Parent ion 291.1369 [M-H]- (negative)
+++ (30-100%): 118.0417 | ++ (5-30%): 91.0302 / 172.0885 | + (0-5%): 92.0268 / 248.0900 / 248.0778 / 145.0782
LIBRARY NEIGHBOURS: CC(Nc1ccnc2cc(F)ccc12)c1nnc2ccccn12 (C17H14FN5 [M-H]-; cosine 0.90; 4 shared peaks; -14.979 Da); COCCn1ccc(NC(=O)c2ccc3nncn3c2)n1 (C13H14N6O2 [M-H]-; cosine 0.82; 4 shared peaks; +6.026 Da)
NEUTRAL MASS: 292.1436
CANDIDATE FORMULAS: C16H16N6 (+1.8 ppm), C8H17F5N6 (+2.4 ppm), C8H20N8O2S (+4.1 ppm), C10H18F2N6O2 (-6.0 ppm), C13H22F2N2OS (+7.1 ppm); 24 CHNOPSFCl formulas within 10 ppm
FORMULA: C16H16N6
SMILES: CC(C)C(Nc1ccc(C#N)cn1)c1nnc2ccccn12
NAME: 6-[(2-methyl-1-{[1,2,4]triazolo[4,3-a]pyridin-3-yl}propyl)amino]pyridine-3-carbonitrile
INSTRUMENT: Bruker timsTOF Pro 2
COLLISION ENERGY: 40 eV
CCS: 171.1
